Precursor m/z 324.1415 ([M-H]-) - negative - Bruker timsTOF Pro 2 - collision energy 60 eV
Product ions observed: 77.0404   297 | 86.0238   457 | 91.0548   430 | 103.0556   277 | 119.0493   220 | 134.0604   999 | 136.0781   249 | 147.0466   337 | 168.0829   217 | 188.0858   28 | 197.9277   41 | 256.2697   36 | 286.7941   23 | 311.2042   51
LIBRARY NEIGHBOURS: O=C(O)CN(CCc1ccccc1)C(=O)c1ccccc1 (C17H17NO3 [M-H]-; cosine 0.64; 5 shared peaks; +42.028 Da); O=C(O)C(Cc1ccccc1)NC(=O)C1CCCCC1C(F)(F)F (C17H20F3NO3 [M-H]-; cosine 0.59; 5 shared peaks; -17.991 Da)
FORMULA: C17H21F2NO3
GROUPS: carboxylic acid; amide; benzene ring
SMILES: C1CC(F)(F)CCC1C(=O)N(C)C(Cc1ccccc1)C(=O)O
